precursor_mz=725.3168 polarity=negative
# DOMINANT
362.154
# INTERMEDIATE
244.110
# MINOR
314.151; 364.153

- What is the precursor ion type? [2M-H]-
- What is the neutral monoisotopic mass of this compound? 363.1617
- Give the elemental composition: C18H25N3O3S
- Peak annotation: 244.110 C13H14N3O2-
- Compound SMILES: CSC(CO)C(C)NC(=O)c1ccc2c(c1)[nH]c(=O)n2C1CCCC1
- Which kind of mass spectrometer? Bruker timsTOF Pro 2
- Which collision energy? 20/40/60 eV combined
- CCS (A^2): 268.0
